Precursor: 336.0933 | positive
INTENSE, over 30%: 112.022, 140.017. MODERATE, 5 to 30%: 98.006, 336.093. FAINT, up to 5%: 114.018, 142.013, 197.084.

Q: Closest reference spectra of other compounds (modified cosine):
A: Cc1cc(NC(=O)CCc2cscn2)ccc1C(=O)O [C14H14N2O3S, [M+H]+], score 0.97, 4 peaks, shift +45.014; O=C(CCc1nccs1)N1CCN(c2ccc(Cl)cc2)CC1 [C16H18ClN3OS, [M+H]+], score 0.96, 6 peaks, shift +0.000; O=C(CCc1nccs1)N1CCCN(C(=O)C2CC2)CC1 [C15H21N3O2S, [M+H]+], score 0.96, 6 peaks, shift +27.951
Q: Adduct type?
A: [M+H]+
Q: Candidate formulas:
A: C13H21NO5S2 (-0.3 ppm), C16H18ClN3OS (+0.3 ppm), C9H17F3N3O5P (+0.7 ppm), C8H17Cl2F2N7O (+6.1 ppm); 82 CHNOPSFCl formulas within 10 ppm
Q: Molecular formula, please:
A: C16H18ClN3OS
Q: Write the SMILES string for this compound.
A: O=C(CCc1nccs1)N1CCN(c2cccc(Cl)c2)CC1
Q: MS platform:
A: Bruker timsTOF Pro 2
Q: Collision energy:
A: stepped 20/40/60 eV
Q: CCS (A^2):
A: 181.7
